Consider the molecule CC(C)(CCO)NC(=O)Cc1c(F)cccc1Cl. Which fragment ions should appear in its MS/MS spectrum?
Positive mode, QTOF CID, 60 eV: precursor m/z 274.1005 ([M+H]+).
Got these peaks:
143.0062: 100 [C7H5ClF+] / 140.0265: 2 [C7H7ClN+] / 133.0530: 2 / 116.9907: 4 / 109.0450: 7 [C7H6F+] / 108.0371: 7 [C7H5F+] / 107.0297: 12 [C7H4F+] / 83.0295: 4 / 77.0390: 3 [C6H5+]
